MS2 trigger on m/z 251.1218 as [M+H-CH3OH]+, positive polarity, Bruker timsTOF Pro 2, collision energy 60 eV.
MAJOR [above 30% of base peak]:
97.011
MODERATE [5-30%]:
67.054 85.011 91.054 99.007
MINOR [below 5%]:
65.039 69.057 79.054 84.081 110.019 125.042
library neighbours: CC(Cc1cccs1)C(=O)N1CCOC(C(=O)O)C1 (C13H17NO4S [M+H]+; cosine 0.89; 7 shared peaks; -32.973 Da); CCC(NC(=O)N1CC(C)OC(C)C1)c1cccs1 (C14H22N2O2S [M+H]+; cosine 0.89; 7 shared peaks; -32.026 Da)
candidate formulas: C22H18 (-0.4 ppm), C7H22N8S2 (-0.5 ppm), C14H22N2O2S (+1.9 ppm), C16H23ClO2 (+7.4 ppm); 21 CHNOPSFCl formulas within 10 ppm
formula: C14H22N2O2S
precursor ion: C13H19N2OS+
fragments: 125.042 C7H9S+, 97.011 C5H5S+, 85.011 C4H5S+, 84.081 C5H10N+, 79.054 C6H7+, 67.054 C5H7+
groups: methoxy, urea, thiophene
smiles: COC1(CNC(=O)NCC(C)c2ccsc2)CCC1
